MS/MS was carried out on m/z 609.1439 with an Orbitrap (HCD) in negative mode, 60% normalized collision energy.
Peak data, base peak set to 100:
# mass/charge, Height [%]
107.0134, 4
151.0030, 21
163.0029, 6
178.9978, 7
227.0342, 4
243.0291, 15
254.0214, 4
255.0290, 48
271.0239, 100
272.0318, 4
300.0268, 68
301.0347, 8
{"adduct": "[M-H]-", "formula": "C27H30O16", "np_class": "Shikimates and Phenylpropanoids > Flavonoids > Flavonols", "name": "RUTIN", "smiles": "c1cc(-c2oc3cc(O)cc(O)c3c(=O)c2OC2OC(COC3OC(C)C(O)C(O)C3O)C(O)C(O)C2O)cc(O)c1O"}
